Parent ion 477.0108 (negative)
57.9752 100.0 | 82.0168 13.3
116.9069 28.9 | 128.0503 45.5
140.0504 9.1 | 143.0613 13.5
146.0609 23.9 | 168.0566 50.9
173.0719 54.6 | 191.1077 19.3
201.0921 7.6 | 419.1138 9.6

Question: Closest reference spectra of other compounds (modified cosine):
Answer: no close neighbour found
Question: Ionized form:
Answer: [M-H]-
Question: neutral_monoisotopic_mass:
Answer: 478.0189
Question: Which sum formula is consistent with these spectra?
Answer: C21H17Cl3N4OS
Question: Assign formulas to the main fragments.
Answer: 173.0719 C10H9N2O-, 146.0609 C9H8NO-, 128.0503 C9H6N-, 116.9069 CCl3-, 57.9752 CNS-
Question: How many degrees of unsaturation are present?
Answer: 14
Question: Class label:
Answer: Cinnamic acids and derivatives / Cinnamic acid amides
Question: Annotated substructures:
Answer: amide; aniline nitrogen; benzene ring; pyridine
Question: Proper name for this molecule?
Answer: salubrinal
Question: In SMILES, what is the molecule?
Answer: c1cnc2c(NC(=S)NC(NC(=O)C=Cc3ccccc3)C(Cl)(Cl)Cl)cccc2c1
Question: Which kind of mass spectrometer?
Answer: Orbitrap ID-X
Question: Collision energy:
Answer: 60% (normalized)
